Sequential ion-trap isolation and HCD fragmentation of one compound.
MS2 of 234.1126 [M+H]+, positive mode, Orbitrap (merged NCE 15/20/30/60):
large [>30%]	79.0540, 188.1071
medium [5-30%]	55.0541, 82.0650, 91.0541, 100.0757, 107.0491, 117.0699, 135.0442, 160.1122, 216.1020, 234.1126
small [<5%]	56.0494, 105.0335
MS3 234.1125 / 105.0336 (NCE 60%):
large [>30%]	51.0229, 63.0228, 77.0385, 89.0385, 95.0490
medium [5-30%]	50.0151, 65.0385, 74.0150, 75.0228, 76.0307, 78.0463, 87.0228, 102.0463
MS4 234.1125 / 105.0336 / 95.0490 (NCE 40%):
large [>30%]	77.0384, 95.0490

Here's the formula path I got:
C13H16NO3+, minus C6H11NO2 gives C7H5O+
Q: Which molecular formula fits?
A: C13H15NO3
Q: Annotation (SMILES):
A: O=C(O)C(c1ccccc1)N1CCCCC1=O
